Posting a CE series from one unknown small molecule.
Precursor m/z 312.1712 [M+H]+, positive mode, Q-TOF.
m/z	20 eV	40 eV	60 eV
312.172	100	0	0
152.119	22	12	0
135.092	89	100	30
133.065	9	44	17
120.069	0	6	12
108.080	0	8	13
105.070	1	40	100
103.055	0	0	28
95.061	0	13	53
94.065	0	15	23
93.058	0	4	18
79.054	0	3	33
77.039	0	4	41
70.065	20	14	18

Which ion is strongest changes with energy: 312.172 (C18H22N3O2+) at the low end, 105.070 (C8H9+) at the high end.
1. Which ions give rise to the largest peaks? 152.119 C8H14N3+, 135.092 C8H11N2+, 133.065 C9H9O+, 120.069 C7H8N2+, 108.080 C7H10N+, 105.070 C8H9+, 103.055 C8H7+, 95.061 C5H7N2+
2. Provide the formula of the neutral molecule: C18H21N3O2
3. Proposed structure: Cn1cc(C2CCCN2C(=O)C2COc3ccccc3C2)cn1
